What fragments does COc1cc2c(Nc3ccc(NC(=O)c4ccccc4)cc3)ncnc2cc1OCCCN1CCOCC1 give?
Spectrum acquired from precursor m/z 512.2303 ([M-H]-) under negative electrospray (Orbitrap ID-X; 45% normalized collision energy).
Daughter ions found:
strong (>30%): 369.098 383.114
medium (5-30%): 341.103 355.119 370.106 384.122 385.129 397.129 497.206 512.228
weak (<5%): 293.067 307.082 368.089 371.113 467.196
